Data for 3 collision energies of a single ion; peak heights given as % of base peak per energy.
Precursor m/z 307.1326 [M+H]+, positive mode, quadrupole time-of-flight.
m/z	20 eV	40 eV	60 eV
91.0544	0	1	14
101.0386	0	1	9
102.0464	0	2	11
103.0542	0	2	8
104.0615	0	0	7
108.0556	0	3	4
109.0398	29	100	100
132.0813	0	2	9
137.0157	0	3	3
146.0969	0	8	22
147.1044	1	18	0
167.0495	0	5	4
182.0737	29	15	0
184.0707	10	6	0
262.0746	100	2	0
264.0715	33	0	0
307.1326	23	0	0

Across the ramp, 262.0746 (C13H13ClN3O+) is the base peak at the low end and 109.0398 (C5H5N2O+) at the high end.
1. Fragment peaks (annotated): 262.0746 C13H13ClN3O+; 182.0737 C10H13ClN+; 147.1044 C10H13N+; 146.0969 C10H12N+; 109.0398 C5H5N2O+; 102.0464 C8H6+; 91.0544 C7H7+
2. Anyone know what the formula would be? C15H19ClN4O
3. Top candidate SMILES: c1(C(CN(C)C)NC(=O)c2cnn(C)c2)ccc(Cl)cc1
